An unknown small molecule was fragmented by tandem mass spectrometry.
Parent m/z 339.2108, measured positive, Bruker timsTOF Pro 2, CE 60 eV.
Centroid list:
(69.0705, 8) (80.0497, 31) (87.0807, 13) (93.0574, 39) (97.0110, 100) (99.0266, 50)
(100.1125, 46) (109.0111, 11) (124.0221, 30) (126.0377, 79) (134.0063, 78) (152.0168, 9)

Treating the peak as [M+H]+ leaves a neutral of 339.2108 - 1.0073 = 338.2035 Da.
Considering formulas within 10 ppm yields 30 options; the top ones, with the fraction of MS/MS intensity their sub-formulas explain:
C18H30N2O2S +2.1 ppm, 100%
C11H27FN8OS +6.7 ppm, 74%
C13H28F2N6S -8.6 ppm, 71%
C16H29F3N2S +9.4 ppm, 71%
The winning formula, C18H30N2O2S, shows a +2.1 ppm deviation and RDBE 5.
Main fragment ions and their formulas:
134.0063 C7H4NS+, loss of C11H27NO2
126.0377 C6H8NS+, loss of C12H23NO2
100.1125 C6H14N+, loss of C12H17NO2S
99.0266 C5H7S+, loss of C13H24N2O2
97.0110 C5H5S+, loss of C13H26N2O2
93.0574 C6H7N+, loss of C12H24NO2S
80.0497 C5H6N+, loss of C13H25NO2S
Substructures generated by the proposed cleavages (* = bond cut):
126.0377 *NCC(*)c1cccs1
100.1125 *N1CCC(C)CC1
99.0266 *C(*)c1cccs1
97.0110 *C(*)c1cccs1
It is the C18H30N2O2S compound drawn as CC1CCN(C(CNC(=O)C(C)(O)C(C)C)c2cccs2)CC1.
Other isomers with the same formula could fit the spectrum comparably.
